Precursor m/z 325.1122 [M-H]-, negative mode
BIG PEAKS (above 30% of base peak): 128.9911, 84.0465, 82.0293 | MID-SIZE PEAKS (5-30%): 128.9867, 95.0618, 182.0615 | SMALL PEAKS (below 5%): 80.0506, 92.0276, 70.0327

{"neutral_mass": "326.1197", "formula": "C16H20ClFN2O2", "groups": "amide, alcohol, tertiary amine, benzene ring, pyrrolidine, aryl fluoride, aryl chloride", "smiles": "O=C(NC1CCCC1N1CCC(O)C1)c1ccc(F)c(Cl)c1", "name": "3-chloro-4-fluoro-N-[(1R,2S)-2-(3-hydroxypyrrolidin-1-yl)cyclopentyl]benzamide", "instrument": "Bruker timsTOF Pro 2", "collision_energy": "60 eV", "ccs": "176.1"}
